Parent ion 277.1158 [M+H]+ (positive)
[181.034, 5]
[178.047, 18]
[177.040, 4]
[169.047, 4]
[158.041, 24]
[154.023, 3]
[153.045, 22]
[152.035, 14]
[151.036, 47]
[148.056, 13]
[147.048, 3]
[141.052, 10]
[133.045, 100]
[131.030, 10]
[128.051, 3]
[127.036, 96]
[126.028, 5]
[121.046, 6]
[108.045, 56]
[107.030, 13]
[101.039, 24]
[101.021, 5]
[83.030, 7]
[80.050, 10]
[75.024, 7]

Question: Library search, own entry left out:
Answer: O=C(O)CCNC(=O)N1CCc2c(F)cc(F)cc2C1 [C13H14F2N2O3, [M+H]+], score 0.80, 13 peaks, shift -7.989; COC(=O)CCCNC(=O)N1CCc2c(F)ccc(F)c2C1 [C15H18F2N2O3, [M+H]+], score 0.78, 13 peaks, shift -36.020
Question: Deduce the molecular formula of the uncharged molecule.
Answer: C15H14F2N2O
Question: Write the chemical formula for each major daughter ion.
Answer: 178.047 C10H6F2N+, 151.036 C9H5F2+, 131.030 C9H4F+, 127.036 C7H5F2+, 108.045 C6H6NO+
Question: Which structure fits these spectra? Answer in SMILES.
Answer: Cc1[nH]ccc1C(=O)N1CCc2c(F)ccc(F)c2C1
Question: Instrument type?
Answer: Bruker timsTOF Pro 2
Question: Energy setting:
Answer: 60 eV
Question: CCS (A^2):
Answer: 159.9
